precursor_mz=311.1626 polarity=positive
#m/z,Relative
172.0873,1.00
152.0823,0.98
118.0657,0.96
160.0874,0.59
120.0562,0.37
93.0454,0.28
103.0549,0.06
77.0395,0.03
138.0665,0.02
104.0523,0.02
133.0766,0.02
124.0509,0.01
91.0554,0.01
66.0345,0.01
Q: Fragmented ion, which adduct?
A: [M+H]+
Q: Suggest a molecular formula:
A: C16H18N6O
Q: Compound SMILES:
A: COCc1nccc(NCc2nnc(-c3ccccc3)n2C)n1
Q: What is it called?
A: 2-(methoxymethyl)-N-[(4-methyl-5-phenyl-4H-1,2,4-triazol-3-yl)methyl]pyrimidin-4-amine
Q: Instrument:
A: Bruker timsTOF Pro 2
Q: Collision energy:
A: 40 eV
Q: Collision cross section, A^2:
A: 184.4
